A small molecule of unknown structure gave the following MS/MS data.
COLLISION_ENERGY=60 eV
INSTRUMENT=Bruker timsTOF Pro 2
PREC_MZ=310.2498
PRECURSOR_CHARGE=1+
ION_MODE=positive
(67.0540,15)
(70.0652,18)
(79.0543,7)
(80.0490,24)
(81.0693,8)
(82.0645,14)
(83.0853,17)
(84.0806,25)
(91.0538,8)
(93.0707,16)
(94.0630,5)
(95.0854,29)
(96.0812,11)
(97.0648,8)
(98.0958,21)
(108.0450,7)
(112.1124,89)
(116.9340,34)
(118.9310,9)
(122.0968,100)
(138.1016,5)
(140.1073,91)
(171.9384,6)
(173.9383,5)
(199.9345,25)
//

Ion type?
[M+H]+
Which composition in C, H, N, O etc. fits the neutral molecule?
C17H31N3O2
Connectivity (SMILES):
CC(=O)N1CCC(CCC(=O)N2CCCC(C)C2CN)CC1
